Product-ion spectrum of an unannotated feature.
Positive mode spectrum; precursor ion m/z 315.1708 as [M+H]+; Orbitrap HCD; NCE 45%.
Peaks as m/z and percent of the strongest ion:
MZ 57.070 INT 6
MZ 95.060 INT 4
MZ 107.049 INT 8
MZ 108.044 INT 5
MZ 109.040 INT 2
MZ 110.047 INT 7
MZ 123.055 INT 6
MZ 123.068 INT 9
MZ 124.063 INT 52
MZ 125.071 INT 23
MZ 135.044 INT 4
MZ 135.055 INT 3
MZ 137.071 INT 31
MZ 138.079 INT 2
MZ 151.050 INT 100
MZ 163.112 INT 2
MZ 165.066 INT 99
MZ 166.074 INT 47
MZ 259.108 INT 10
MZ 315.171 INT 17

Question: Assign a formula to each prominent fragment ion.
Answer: 259.108 C14H15N2O3+; 166.074 C8H10N2O2+; 165.066 C8H9N2O2+; 151.050 C7H7N2O2+; 137.071 C7H9N2O+; 125.071 C6H9N2O+; 124.063 C6H8N2O+; 123.068 C7H9NO+
Question: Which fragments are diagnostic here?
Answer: 57.070 = butyl cation
Question: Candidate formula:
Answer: C18H22N2O3
Question: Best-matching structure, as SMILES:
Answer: COc1ccc(NC(=O)COc2ccc(C(C)(C)C)cc2)cn1
